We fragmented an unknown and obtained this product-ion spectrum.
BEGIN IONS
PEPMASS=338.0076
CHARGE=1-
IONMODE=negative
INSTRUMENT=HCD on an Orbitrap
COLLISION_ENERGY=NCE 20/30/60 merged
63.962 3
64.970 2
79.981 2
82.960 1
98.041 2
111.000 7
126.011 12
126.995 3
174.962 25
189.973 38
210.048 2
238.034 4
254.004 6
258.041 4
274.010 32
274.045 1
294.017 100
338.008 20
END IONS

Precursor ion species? [M-H]-. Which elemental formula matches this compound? C12H12ClF2NO4S. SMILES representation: O=C(O)c1ccc(S(=O)(=O)NC2CCC(F)(F)C2)c(Cl)c1.
